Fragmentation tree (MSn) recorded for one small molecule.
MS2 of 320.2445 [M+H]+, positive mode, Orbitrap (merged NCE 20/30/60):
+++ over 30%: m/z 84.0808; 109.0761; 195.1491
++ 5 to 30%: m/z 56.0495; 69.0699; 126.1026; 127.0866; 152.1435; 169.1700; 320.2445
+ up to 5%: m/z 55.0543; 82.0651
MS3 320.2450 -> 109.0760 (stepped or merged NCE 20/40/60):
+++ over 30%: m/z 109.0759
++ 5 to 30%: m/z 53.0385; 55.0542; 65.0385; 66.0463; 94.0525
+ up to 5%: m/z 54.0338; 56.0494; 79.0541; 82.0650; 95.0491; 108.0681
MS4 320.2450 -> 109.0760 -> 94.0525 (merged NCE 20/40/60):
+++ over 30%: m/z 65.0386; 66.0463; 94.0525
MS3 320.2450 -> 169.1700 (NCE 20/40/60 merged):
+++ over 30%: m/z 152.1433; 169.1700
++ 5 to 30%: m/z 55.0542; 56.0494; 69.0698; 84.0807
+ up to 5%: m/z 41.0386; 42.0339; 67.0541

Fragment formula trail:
C17H30N5O+ -(C11H21N3O)-> C6H9N2+ -(CH3)-> C5H6N2+
C17H30N5O+ -(C7H9N3O)-> C10H21N2+
Molecular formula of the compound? C17H29N5O. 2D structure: C1CCC(N2CCC(NC(=O)NCc3cc(CC)n[nH]3)CC2)C1.
